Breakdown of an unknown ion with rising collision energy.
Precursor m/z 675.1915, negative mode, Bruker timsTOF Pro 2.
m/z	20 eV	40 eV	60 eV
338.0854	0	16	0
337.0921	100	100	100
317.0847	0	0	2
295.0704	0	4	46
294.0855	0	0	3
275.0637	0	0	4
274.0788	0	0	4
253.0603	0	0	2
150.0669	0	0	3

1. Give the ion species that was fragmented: [2M-H]-
2. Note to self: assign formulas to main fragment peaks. 337.0921 C15H12F3N4O2-
3. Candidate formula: C15H13F3N4O2
4. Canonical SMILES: Nc1nc(O)cc(C2CCN(C(=O)c3cc(F)c(F)cc3F)C2)n1
